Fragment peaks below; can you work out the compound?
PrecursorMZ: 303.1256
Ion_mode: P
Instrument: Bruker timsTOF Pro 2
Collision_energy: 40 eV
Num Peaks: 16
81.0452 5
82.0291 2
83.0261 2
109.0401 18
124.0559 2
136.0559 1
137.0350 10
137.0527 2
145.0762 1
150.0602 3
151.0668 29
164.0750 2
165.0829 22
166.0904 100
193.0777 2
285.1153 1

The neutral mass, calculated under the [M+H]+ assumption, is 303.1256 - 1.0073 = 302.1183 Da.
Candidates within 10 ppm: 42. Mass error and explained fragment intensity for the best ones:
C15H15FN4O2 +1.4 ppm, 99%
C12H16F2N4O3 -2.4 ppm, 100%
C13H20FN2O3P -4.1 ppm, 100%
C14H20ClFN2O2 -4.7 ppm, 99%
No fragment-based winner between C15H15FN4O2 and C12H16F2N4O3; C15H15FN4O2 is assigned (+1.4 ppm, RDBE 10).
Fragment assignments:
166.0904 C9H11FN2+, loss of C6H5N2O2
165.0829 C9H10FN2+, loss of C6H6N2O2
151.0668 C8H8FN2+, loss of C7H8N2O2
137.0350 C6H5N2O2+, loss of C9H11FN2
109.0401 C5H5N2O+, loss of C10H11FN2O
81.0452 C4H5N2+, loss of C11H11FN2O2
Observed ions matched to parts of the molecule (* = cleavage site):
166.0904 *N1CCN(C)c2ccc(F)cc21
165.0829 *N1CCN(C)c2ccc(F)cc21
151.0668 *N1CCN(*)c2cc(F)ccc21
137.0350 *C(=O)c1ccc(OC)nn1
Match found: C15H15FN4O2 / COc1ccc(C(=O)N2CCN(C)c3ccc(F)cc32)nn1
